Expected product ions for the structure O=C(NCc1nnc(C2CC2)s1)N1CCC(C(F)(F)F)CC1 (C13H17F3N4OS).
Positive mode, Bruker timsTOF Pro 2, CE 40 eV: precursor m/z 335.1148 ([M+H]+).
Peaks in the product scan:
strong (>30%): 139.033 182.039
medium (5-30%): 85.012 97.046 99.015 117.052 118.047 138.054 154.085 180.064
weak (<5%): 112.022 127.034 137.058
